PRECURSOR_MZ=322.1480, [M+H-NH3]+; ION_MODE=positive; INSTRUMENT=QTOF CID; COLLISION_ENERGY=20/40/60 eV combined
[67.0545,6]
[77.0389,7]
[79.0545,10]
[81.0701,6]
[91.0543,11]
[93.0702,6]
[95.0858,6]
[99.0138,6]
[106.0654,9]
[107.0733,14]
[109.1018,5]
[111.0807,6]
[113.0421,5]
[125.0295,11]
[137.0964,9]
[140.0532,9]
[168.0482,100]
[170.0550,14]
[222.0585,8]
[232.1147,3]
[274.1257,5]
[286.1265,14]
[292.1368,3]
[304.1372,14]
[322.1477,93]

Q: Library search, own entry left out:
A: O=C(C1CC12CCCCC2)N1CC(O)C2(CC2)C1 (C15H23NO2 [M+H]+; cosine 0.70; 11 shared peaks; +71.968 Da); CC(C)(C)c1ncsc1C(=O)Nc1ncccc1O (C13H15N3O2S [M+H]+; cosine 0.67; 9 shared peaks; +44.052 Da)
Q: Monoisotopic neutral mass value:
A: 338.1664
Q: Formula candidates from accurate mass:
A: C17H26N2O3S (+2.5 ppm), C16H28ClFO4 (+3.7 ppm), C14H28Cl2N4O (+9.6 ppm); 43 CHNOPSFCl formulas within 10 ppm
Q: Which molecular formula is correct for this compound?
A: C17H26N2O3S
Q: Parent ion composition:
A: C17H24NO3S+
Q: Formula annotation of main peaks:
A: 304.1372 C17H22NO2S+, 286.1265 C17H20NOS+, 168.0482 C8H10NOS+
Q: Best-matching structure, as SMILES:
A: CCc1sc(NC(=O)CCCC2CCOCC2)c(C(N)=O)c1C
